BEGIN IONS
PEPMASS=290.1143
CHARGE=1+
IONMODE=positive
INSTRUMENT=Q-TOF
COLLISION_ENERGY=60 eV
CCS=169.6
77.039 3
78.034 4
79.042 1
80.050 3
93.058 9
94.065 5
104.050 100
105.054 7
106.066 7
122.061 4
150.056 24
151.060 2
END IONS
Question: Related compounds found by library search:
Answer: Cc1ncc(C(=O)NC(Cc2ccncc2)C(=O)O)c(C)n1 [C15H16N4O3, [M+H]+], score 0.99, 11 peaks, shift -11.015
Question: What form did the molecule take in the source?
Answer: [M+H]+
Question: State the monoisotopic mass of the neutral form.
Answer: 289.1063
Question: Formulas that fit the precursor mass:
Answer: C14H15N3O4 (+2.7 ppm), C9H21F2N3OS2 (-8.3 ppm), C14H18ClF2NO (+8.7 ppm), C11H19N3O4S (-9.0 ppm); 33 CHNOPSFCl formulas within 10 ppm
Question: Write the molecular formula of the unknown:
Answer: C14H15N3O4
Question: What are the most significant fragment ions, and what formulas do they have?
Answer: 150.056 C8H8NO2+; 106.066 C7H8N+; 104.050 C7H6N+; 94.065 C6H8N+; 93.058 C6H7N+
Question: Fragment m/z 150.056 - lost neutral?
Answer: C6H8N2O2
Question: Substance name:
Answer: 2-[(3,5-dimethyl-1,2-oxazol-4-yl)formamido]-3-(pyridin-4-yl)propanoic acid
Question: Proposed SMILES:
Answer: Cc1noc(C)c1C(=O)NC(Cc1ccncc1)C(=O)O
